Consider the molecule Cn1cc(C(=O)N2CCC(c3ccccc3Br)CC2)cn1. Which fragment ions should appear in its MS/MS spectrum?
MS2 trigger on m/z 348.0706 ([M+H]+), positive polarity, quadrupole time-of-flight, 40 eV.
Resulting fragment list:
1) 109.0402 (100) "C5H5N2O+"
2) 129.0707 (7) "C10H9+"
3) 143.0862 (2) "C11H11+"
4) 144.0939 (7) "C11H12+"
5) 168.9658 (3) "C7H6Br+"
Ion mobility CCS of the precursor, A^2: 175.8
